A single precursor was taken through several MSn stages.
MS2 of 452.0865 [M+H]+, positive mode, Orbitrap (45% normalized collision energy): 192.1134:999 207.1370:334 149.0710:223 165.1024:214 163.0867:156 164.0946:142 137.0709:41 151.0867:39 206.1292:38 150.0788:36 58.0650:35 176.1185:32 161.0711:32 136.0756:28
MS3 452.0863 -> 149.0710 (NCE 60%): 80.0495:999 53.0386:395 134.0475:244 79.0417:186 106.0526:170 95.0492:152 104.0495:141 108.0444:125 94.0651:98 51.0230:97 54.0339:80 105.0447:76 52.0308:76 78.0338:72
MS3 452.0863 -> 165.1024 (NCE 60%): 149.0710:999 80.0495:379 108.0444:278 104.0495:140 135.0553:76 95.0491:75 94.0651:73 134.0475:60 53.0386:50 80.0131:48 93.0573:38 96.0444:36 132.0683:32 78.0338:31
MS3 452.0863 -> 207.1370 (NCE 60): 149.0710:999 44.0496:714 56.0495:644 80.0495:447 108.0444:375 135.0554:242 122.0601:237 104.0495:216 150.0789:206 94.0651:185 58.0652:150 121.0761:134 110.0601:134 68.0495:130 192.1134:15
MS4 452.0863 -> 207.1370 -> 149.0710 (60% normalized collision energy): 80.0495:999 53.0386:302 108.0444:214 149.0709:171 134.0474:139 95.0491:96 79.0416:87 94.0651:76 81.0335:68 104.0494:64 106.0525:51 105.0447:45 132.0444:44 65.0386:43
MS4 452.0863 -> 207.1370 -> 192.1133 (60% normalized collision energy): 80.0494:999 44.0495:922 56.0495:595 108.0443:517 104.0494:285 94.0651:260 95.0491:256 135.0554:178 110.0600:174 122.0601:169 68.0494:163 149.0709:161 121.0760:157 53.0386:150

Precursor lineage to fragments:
C20H23ClN3O3S2+ -(C12H14ClNO2S2)-> C8H9N2O+
C20H23ClN3O3S2+ -(C11H10ClNO2S2)-> C9H13N2O+
FORMULA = C20H22ClN3O3S2
CLASS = Organoheterocyclic compounds > Diazinanes > Piperazines
SMILES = C1CN(c2cc(NS(=O)(=O)c3sc4ccc(Cl)cc4c3C)ccc2OC)CCN1
